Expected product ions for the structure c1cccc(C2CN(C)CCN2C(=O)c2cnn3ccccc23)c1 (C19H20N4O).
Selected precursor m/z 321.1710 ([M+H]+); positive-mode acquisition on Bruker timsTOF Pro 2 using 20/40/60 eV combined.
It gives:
above 30% of base peak: 145.040 [C8H5N2O+]. 5-30%: 90.034 117.045 [C7H5N2+] 188.082 [C10H10N3O+]. below 5%: 321.171 [C19H21N4O+].
